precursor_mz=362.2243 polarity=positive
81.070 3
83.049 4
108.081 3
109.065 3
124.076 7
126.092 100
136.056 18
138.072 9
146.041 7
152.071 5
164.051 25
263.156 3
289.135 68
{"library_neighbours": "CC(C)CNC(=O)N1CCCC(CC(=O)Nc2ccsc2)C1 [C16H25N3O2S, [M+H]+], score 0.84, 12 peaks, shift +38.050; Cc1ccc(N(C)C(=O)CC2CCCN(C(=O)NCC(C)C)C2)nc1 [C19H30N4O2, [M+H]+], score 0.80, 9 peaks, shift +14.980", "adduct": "[M+H]+", "formula": "C20H28FN3O2", "groups": "amide; urea; benzene ring; piperidine; aryl fluoride", "smiles": "CC(C)CNC(=O)N1CCCC(CC(=O)N2CCc3cc(F)ccc32)C1", "instrument": "Bruker timsTOF Pro 2", "collision_energy": "40 eV", "ccs": "192.3"}
